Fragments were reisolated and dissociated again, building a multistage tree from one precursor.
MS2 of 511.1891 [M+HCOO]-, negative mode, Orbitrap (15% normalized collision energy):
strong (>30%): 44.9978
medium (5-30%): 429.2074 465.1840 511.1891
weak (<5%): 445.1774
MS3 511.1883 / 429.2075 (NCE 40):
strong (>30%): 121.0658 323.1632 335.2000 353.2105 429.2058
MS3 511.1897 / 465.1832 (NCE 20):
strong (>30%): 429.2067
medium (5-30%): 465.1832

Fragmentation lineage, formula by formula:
C26H33ClFO7-, minus CH3ClO2 gives C25H30FO5-
C26H33ClFO7-, minus CH2O2 gives C25H31ClFO5-
formula: C25H32ClFO5
smiles: CCC(=O)OC1(C(=O)CCl)C(C)CC2C3CCC4=CC(=O)C=CC4(C)C3(F)C(O)CC21C
name: Clobetasol propionate
